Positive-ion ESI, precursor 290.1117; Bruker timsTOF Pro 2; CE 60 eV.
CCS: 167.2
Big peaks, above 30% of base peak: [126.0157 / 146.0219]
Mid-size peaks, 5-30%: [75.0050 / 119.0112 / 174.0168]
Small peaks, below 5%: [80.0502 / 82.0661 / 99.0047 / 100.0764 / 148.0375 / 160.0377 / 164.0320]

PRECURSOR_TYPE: [M+H]+. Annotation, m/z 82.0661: C5H8N+. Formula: C12H14F3N3O2. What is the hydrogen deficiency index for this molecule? 6. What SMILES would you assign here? O=C(NCC1CNCCO1)c1cncc(C(F)(F)F)c1.
